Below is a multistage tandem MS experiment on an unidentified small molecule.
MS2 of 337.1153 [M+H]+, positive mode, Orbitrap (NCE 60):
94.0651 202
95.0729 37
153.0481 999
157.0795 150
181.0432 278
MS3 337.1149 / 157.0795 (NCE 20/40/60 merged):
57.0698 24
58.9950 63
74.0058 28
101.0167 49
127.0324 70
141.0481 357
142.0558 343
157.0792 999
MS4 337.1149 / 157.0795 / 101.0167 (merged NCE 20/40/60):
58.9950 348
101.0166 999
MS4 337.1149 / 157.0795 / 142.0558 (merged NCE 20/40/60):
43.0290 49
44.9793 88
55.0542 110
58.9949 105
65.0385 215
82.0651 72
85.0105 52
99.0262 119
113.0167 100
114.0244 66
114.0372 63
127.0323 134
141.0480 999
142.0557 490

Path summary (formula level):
C15H21N4OS2+, minus C8H8N2OS gives C7H13N2S+, minus C4H8 gives C3H5N2S+
C15H21N4OS2+, minus C8H8N2OS gives C7H13N2S+, minus CH3 gives C6H10N2S+
Formula: C15H20N4OS2
Smiles: Cc1cc(C)nc(SCC(=O)Nc2nc(C(C)(C)C)cs2)n1
